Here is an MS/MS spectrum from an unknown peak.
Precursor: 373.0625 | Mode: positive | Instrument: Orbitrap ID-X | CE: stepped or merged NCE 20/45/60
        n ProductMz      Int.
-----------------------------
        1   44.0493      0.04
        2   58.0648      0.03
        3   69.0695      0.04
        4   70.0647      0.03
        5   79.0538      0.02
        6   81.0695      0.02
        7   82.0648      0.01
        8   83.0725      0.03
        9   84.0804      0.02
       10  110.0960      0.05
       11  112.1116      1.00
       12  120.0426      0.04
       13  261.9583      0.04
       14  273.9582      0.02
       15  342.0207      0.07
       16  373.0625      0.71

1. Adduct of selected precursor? [M+H]+
2. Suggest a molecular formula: C12H17IN6
3. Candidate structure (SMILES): CN1CCC(Cn2nc(I)c3c(N)ncnc32)CC1
